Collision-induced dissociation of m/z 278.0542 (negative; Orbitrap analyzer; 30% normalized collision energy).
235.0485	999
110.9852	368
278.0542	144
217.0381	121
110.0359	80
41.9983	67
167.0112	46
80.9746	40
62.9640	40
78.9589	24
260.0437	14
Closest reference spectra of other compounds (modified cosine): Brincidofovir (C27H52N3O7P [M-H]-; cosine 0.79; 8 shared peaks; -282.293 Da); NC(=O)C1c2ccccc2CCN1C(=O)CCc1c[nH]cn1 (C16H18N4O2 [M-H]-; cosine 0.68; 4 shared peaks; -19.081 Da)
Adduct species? [M-H]-
Formulas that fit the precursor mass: C11H5N9O (-0.8 ppm), C8H14N3O6P (-2.0 ppm), C9H14ClN3O5 (-2.6 ppm), C8H14FN5OS2 (-3.2 ppm), C10H9N5O5 (+4.0 ppm); 19 CHNOPSFCl formulas within 5 ppm
What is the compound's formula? C8H14N3O6P
Assign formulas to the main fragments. 235.0485 C7H12N2O5P-; 217.0381 C7H10N2O4P-; 110.9852 CH4O4P-
Characteristic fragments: 78.9589 = metaphosphate, 41.9983 = cyanate
Identify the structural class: Diazines / Pyrimidines and pyrimidine derivatives
Assigned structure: Nc1ccn(CC(CO)OCP(=O)(O)O)c(=O)n1
Identify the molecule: Cidofovir
